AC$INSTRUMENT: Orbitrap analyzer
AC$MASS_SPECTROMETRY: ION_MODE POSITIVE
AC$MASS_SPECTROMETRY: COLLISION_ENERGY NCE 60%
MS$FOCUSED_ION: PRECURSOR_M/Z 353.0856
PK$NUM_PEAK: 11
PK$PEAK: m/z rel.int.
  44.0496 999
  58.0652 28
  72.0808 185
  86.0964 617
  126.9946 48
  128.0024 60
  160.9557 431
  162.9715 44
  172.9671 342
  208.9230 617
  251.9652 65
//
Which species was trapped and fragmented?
[M+H]+
What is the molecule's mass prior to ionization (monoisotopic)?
352.0779
Fragment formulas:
251.9652 C8H8Cl2NO2S+; 208.9230 C6H3Cl2O2S+; 86.0964 C5H12N+; 72.0808 C4H10N+; 44.0496 C2H6N+
Empirical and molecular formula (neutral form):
C14H22Cl2N2O2S
Ring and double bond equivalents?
4
Give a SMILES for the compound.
CC(C)NCCN(C(C)C)S(=O)(=O)c1ccc(Cl)cc1Cl
